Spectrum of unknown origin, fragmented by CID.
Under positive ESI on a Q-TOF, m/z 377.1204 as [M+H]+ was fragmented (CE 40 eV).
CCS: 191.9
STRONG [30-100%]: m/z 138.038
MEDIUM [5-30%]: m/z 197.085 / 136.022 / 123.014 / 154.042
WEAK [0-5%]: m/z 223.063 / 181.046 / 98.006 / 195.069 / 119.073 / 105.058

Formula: C18H21ClN4OS
Groups: aniline nitrogen; urea; benzene ring; piperazine; thiazole; aryl chloride
Smiles: O=C(NC(c1nccs1)C1CC1)N1CCN(c2ccccc2Cl)CC1
